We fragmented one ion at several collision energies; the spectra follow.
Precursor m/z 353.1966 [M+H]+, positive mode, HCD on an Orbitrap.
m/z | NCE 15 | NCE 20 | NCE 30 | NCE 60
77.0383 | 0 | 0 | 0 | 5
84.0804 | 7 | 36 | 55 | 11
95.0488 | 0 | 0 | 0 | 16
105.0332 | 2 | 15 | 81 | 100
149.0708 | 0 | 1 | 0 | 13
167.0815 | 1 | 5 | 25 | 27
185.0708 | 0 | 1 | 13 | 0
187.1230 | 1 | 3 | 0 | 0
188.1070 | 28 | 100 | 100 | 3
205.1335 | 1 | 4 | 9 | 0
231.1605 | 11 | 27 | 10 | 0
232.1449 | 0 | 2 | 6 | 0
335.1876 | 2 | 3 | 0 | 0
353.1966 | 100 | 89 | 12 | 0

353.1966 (C20H25N4O2+) rules the low-energy spectrum, and 105.0332 (C7H5O+) rules the high-energy one.
Fragments: 231.1605 C13H19N4+, 188.1070 C12H14NO+, 185.0708 C11H9N2O+, 149.0708 C8H9N2O+, 105.0332 C7H5O+, 95.0488 C6H7O+, 84.0804 C5H10N+
Formula: C20H24N4O2
Smiles: c12c(C(=O)NC3CCCN(C(=O)c4ccccc4)C3)n[nH]c1CCCC2
